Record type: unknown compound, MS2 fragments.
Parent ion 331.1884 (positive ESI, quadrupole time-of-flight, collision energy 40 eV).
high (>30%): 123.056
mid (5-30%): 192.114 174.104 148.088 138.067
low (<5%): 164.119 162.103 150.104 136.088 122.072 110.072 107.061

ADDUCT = [M+H]+
FORMULA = C16H22N6O2
GROUPS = amide; pyrazole
SMILES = Cc1cn(C)nc1C(=O)NCC1CCC(c2nc(C3CC3)n[nH]2)O1
